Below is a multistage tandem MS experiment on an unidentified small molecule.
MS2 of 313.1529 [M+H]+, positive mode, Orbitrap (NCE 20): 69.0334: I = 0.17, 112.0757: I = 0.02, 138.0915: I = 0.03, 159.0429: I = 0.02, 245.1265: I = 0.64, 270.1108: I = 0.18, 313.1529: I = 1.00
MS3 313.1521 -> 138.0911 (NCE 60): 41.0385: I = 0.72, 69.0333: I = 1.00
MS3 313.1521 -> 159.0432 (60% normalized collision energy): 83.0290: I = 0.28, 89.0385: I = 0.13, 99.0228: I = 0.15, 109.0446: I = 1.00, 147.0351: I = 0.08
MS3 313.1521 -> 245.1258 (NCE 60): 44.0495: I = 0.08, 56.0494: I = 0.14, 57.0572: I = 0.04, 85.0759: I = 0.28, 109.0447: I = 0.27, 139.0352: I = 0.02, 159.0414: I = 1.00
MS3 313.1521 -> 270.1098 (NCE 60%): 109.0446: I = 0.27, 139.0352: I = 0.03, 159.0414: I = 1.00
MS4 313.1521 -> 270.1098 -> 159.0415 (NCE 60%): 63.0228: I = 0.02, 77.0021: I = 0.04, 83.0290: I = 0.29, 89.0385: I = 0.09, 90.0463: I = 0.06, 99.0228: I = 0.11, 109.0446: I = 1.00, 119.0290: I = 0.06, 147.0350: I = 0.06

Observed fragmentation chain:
C16H20F3N2O+ -(C8H8F3N)-> C8H12NO+
C16H20F3N2O+ -(C4H4O)-> C12H16F3N2+
C16H20F3N2O+ -(C2H5N)-> C14H15F3NO+ -(C6H9NO)-> C8H6F3+
{"formula": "C16H19F3N2O", "smiles": "C1CN(Cc2ccc(C(F)(F)F)cc2)CCN1C(=O)C1CC1"}
